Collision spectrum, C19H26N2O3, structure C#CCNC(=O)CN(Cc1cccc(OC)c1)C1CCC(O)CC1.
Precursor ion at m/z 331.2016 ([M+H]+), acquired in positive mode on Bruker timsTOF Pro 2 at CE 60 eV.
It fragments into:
77.0399 185 C6H5+
78.0474 128 C6H6+
81.0712 24 C6H9+
91.0552 740 C7H7+
106.0420 96 C7H6O+
121.0655 999 C8H9O+
CCS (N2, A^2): 183.8
